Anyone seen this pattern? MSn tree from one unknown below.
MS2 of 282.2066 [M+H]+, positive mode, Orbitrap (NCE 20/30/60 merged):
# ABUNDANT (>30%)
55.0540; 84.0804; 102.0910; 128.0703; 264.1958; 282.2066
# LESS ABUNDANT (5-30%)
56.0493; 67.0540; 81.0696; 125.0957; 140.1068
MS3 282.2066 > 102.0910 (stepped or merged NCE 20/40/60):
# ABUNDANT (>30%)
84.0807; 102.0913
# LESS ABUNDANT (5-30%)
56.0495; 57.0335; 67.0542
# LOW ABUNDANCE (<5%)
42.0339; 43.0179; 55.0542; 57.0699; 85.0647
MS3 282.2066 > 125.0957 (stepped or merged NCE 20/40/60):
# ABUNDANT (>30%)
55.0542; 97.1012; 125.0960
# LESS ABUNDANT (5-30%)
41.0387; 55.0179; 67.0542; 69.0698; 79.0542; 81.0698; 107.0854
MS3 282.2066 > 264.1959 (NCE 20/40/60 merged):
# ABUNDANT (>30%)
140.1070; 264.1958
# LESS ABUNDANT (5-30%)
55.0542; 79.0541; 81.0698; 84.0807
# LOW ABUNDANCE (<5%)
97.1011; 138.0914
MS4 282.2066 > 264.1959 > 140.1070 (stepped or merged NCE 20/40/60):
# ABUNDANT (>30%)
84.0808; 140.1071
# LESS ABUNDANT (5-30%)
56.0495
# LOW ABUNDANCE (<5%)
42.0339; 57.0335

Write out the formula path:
C16H28NO3+ -(C11H16O2)-> C5H12NO+
C16H28NO3+ -(C8H15NO2)-> C8H13O+
C16H28NO3+ -(H2O)-> C16H26NO2+ -(C8H12O)-> C8H14NO+
- Write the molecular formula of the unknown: C16H27NO3
- What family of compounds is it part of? N-acylpyrrolidines
- Putative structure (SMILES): CC=CCCCCC(=O)C(C)C(=O)N1CCCC1CO
